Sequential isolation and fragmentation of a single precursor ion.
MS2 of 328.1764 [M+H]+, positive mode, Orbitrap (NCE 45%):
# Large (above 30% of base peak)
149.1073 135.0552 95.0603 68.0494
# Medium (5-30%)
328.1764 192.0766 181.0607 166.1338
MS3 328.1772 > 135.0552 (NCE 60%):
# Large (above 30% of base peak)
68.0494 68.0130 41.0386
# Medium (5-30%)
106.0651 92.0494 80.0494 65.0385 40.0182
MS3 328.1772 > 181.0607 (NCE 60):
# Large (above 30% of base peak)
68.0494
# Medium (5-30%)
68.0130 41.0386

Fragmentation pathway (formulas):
C17H22N5O2+ -(C10H15N3O)-> C7H7N2O+
Deduce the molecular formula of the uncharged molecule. C17H21N5O2. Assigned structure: Cn1cc(CC2CCN(C(=O)c3cc(=O)[nH]c(C4CC4)n3)C2)cn1.
